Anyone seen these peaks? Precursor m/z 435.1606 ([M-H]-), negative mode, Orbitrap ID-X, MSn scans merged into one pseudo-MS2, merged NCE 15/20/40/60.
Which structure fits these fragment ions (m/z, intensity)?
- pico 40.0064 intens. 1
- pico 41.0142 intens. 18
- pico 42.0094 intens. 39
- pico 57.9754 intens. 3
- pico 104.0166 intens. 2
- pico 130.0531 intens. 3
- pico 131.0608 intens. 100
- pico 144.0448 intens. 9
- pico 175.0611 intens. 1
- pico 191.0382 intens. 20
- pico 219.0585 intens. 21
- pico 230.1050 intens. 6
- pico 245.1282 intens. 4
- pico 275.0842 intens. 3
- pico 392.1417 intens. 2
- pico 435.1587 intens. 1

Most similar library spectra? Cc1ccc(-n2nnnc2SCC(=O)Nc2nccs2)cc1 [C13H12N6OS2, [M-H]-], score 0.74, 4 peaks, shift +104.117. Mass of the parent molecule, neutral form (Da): 436.1681. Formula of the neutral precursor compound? C22H24N6O2S. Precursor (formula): C22H23N6O2S-. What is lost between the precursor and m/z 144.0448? C13H17N5OS. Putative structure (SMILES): COc1ccc2c(CCNC(=O)C(C)Sc3nnnn3-c3cccc(C)c3)c[nH]c2c1.
